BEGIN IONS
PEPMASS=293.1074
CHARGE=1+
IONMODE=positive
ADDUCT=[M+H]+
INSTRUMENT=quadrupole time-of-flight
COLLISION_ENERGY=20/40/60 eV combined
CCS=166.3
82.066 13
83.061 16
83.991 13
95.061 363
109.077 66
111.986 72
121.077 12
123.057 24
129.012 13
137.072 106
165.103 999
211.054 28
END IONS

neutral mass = 292.0994
precursor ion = C13H17N4O2S+
fragments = 165.103 C9H13N2O+; 137.072 C7H9N2O+; 111.986 C4H2NOS+; 109.077 C6H9N2+; 95.061 C5H7N2+
formula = C13H16N4O2S
rdbe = 8
groups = amide; pyrazole; thiazole
smiles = n1(C)cc(C2OCCCC2NC(=O)c2cscn2)cn1
